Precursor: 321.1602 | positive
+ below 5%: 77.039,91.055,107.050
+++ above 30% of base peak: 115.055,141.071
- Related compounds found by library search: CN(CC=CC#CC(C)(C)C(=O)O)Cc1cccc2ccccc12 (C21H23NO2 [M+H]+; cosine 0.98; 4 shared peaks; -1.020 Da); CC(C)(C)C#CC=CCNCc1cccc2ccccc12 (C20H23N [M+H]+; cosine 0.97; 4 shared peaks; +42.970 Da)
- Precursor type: [M+H]+
- Possible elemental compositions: C13H25F4O2P (+0.3 ppm), C11H22FN6O2P (+1.0 ppm), C20H20N2O2 (+1.4 ppm), C13H25FN4S2 (+7.7 ppm); 35 CHNOPSFCl formulas within 10 ppm
- So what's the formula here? C20H20N2O2
- Exercise: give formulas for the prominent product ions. 141.071 C11H9+
- Molecule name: 1-[(3-hydroxyphenyl)methyl]-3-methyl-3-[(naphthalen-2-yl)methyl]urea
- Give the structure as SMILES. c1cccc2cc(CN(C)C(=O)NCc3cccc(O)c3)ccc12
- Instrument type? Bruker timsTOF Pro 2
- Which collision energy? 60 eV
- CCS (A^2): 177.0
